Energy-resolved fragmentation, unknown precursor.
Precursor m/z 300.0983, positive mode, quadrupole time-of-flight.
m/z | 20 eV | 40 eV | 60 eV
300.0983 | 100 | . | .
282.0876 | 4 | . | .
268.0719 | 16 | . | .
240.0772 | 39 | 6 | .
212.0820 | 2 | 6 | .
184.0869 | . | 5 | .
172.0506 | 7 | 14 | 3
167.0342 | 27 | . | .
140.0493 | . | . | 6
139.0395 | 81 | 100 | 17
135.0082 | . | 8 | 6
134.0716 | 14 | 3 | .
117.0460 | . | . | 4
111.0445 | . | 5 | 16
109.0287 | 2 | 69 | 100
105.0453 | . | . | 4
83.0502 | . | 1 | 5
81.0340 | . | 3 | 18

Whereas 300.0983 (C15H14N3O4+) is the most intense fragment under gentle conditions, 109.0287 (C6H5O2+) prevails under harsh ones.
Adduct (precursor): [M+H]+
Q: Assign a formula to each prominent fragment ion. 268.0719 C14H10N3O3+; 240.0772 C13H10N3O2+; 167.0342 C8H7O4+; 139.0395 C7H7O3+; 134.0716 C7H8N3+; 111.0445 C6H7O2+; 109.0287 C6H5O2+; 81.0340 C5H5O+
Which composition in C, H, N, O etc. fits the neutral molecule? C15H13N3O4
Write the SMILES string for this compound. COC(=O)Cc1occc1C(=O)Nc1ccc2[nH]ncc2c1
